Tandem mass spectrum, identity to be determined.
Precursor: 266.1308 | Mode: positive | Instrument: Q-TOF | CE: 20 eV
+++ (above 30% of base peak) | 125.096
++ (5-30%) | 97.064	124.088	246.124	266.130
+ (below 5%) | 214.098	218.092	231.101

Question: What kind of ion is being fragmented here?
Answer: [M+H]+
Question: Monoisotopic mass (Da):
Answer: 265.1227
Question: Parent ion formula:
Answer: C13H17FN3O2+
Question: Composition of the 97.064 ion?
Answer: C6H9O+
Question: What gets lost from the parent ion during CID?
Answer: FH (hydrogen fluoride) to 246.124
Question: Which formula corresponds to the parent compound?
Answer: C13H16FN3O2
Question: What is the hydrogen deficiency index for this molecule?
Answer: 7
Question: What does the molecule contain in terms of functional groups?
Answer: methoxy, benzene ring, aryl fluoride
Question: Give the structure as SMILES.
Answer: CCn1c(C)nnc1COc1c(F)cccc1OC
Question: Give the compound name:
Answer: 4-ethyl-3-[(2-fluoro-6-methoxyphenoxy)methyl]-5-methyl-4H-1,2,4-triazole
